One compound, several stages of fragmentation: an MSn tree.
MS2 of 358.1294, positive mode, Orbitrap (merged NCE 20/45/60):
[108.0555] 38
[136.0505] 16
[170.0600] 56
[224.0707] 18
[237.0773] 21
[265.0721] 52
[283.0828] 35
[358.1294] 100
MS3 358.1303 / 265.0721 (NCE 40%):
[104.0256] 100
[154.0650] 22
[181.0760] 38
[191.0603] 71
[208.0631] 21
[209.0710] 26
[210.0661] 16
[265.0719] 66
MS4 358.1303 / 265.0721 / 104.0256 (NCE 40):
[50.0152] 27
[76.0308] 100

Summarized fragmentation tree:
C20H16N5O2+, minus C6H7N gives C14H9N4O2+, minus C7H5N4O gives C7H4O+
adduct: [M+H]+
formula: C20H15N5O2
smiles: O=C(Nc1ccccc1)c1cccc(C(=O)Nc2ccc3nncn3c2)c1
